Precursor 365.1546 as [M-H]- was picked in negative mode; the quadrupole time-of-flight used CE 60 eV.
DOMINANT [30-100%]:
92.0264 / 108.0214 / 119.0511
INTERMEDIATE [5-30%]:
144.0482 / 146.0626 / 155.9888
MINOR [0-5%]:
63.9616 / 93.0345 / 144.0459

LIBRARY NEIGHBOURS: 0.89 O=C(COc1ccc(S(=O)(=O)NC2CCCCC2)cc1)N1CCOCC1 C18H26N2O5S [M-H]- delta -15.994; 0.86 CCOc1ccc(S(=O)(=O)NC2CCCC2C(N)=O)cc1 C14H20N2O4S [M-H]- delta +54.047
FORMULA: C18H26N2O4S
FRAGMENTS: 155.9888 C6H4O3S-; 146.0626 C9H8NO-; 144.0482 C6H10NOS-; 144.0459 C9H6NO-; 119.0511 C8H7O-; 93.0345 C6H5O-; 92.0264 C6H4O-
RDBE: 7
GROUPS: amide, sulfonamide, benzene ring, pyrrolidine
SMILES: O=C(COc1ccc(S(=O)(=O)NC2CCCCC2)cc1)N1CCCC1
